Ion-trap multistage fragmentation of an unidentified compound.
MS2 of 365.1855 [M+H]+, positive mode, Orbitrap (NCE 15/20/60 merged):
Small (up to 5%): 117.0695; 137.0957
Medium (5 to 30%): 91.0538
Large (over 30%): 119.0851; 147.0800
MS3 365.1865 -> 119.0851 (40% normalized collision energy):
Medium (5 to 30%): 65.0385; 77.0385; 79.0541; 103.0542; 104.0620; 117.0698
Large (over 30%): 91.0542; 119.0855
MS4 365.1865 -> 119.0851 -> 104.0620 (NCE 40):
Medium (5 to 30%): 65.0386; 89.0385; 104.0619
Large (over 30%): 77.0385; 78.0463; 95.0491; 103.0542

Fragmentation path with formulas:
C22H25N2O3+ -(C13H14N2O3)-> C9H11+ -(CH3)-> C8H8+
1. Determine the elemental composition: C22H24N2O3
2. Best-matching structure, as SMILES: COC(=O)C(Cc1c[nH]c2ccccc12)NC(=O)c1c(C)cc(C)cc1C
